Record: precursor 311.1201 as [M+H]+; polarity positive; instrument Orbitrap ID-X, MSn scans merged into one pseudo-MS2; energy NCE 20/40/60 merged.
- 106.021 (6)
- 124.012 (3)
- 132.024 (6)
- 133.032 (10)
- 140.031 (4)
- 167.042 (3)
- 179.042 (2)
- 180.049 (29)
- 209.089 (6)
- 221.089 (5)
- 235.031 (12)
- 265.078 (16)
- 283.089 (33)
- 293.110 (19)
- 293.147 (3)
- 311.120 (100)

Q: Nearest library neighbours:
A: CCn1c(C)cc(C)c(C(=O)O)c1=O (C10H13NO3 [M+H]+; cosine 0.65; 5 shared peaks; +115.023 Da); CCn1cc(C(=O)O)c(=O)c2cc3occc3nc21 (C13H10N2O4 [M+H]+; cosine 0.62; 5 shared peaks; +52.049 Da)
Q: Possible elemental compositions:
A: C15H16F2N2O3 (-0.2 ppm), C13H18F4N2S (+0.5 ppm), C8H16F2N8OS (-2.5 ppm), C10H17ClF2N6O (+2.5 ppm), C10H16F6N2O2 (+4.0 ppm); 26 CHNOPSFCl formulas within 5 ppm
Q: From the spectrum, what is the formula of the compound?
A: C15H16F2N2O3
Q: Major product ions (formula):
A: 293.110 C15H15F2N2O2+; 283.089 C13H13F2N2O3+; 265.078 C13H11F2N2O2+
Q: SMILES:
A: CCCNc1c(F)cc2c(=O)c(C(=O)O)cn(CC)c2c1F
